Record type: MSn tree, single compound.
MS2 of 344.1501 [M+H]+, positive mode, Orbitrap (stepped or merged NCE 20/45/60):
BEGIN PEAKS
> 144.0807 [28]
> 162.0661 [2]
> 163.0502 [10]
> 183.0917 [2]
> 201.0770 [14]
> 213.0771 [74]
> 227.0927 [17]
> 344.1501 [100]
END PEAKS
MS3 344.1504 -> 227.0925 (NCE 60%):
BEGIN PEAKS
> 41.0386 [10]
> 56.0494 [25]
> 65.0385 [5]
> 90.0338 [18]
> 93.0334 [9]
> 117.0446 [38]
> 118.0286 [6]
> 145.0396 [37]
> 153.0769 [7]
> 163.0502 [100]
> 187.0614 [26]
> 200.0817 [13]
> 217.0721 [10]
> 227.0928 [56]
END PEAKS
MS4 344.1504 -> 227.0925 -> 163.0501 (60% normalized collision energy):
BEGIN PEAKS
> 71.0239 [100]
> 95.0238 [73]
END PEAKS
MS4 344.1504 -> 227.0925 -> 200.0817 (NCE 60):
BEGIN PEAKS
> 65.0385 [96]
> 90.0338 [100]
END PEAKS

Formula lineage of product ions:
C20H18N5O+ -(C8H7N)-> C12H11N4O+ -(CHN)-> C11H10N3O+
From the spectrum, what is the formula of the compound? C20H17N5O. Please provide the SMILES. c1coc(-c2ccnc3nc(CCCc4c[nH]c5ccccc45)nn23)c1.
